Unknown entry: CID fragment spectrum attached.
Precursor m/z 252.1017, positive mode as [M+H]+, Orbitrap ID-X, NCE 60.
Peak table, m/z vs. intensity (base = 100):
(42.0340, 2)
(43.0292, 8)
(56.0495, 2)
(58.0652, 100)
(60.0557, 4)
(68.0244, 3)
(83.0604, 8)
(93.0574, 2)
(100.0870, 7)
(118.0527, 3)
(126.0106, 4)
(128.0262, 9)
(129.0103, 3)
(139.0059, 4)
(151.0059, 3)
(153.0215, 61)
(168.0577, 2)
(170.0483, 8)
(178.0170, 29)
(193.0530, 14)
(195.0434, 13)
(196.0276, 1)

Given [M+H]+, one obtains M = 252.1017 - 1.0073 = 251.0944 Da.
A 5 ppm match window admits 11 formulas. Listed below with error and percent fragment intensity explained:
C6H11F2N7O2 +0.8 ppm, 70%
C7H15FN5O2P -1.3 ppm, 61%
C8H17N3O4S +1.8 ppm, 93%
C8H15ClFN5O -2.0 ppm, 57%
C11H14ClN5 +2.6 ppm, 99%
Only C11H14ClN5 explains m/z 128.0262, assigning it to C6H7ClN+; C8H17N3O4S does not.
On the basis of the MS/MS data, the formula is C11H14ClN5 (+2.6 ppm; 7 rings and double bonds).
Working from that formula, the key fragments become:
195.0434 C8H8ClN4+, loss of C3H7N
193.0530 C10H10ClN2+, loss of CH5N3
178.0170 C8H5ClN3+, loss of C3H10N2
153.0215 C7H6ClN2+, loss of C4H9N3
128.0262 C6H7ClN+, loss of C5H8N4
83.0604 C4H7N2+, loss of C7H8ClN3
58.0652 C3H8N+, loss of C8H7ClN4
Substructure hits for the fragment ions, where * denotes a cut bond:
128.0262 *N(*)c1ccc(Cl)cc1
83.0604 *C(N)=NC(*)(C)C
Matched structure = Cycloguanil, C11H14ClN5, CC1(C)N=C(N)N=C(N)N1c1ccc(Cl)cc1
